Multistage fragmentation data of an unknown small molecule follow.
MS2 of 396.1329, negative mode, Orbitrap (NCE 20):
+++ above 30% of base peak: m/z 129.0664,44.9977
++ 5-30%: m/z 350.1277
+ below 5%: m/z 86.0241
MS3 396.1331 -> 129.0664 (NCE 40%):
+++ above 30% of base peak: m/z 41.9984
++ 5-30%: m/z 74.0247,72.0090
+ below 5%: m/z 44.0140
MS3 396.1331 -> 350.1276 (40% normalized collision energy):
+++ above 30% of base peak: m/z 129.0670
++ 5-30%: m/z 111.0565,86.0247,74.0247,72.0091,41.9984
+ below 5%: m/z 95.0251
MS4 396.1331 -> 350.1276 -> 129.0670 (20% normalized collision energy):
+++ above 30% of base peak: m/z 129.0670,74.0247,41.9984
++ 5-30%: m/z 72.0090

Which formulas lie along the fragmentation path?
C18H23ClN3O5- -(C13H14ClNO3)-> C5H9N2O2-
C18H23ClN3O5- -(CH2O2)-> C17H21ClN3O3- -(C12H12ClNO)-> C5H9N2O2-
ADDUCT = [M+HCOO]-
FORMULA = C17H22ClN3O3
SMILES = NC(=O)C1CN(C(=O)NCC2(c3ccc(Cl)cc3)CCC2)CCO1
